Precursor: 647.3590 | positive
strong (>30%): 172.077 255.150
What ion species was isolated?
[2M+H]+
Assigned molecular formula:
C18H21N5O
RDBE:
11
SMILES:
CCn1cc(C(=O)N2CCCC2Cn2cncn2)c2ccccc21
Which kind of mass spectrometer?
Bruker timsTOF Pro 2
Which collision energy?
60 eV
CCS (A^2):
246.2
